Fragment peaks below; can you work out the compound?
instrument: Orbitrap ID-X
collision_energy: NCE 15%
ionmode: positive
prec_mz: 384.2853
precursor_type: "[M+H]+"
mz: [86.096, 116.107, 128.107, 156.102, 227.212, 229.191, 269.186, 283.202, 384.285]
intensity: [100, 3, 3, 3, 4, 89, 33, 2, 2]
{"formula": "C20H37N3O4", "smiles": "CCCCC(C=O)NC(=O)C(CC(C)C)NC(=O)C(CC(C)C)NC(C)=O", "name": "Calpain inhibitor I"}
